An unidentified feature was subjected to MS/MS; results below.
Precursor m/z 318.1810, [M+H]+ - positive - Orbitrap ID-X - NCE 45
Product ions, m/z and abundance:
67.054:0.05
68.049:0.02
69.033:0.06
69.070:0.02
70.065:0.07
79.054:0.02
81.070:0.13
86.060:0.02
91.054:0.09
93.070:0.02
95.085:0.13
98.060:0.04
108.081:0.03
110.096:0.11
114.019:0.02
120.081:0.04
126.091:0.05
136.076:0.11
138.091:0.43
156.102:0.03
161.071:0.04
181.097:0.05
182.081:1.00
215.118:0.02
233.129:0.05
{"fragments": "138.091 C8H12NO+; 95.085 C7H11+; 81.070 C6H9+", "diagnostic_ions": "70.065 = pyrrolinium (proline/pyrrolidine immonium)", "formula": "C17H23N3O3", "rdbe": "8", "smiles": "C1CCN(C2CCN(C(=O)c3coc(C4CCCC4)n3)C2)C1=O"}
